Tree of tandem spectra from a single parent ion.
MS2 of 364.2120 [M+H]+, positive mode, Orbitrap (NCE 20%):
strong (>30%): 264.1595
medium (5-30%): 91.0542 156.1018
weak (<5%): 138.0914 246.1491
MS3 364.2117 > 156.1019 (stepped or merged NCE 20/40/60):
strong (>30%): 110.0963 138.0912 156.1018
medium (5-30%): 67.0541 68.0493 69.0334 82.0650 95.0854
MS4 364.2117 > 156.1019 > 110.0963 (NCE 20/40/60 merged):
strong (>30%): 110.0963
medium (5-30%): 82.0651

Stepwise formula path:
C20H30NO5+ -(C12H16O3)-> C8H14NO2+ -(CH2O2)-> C7H12N+
1. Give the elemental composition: C20H29NO5
2. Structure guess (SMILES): CC(C(=O)OCc1ccccc1)C(O)C1CCCN1C(=O)OC(C)(C)C
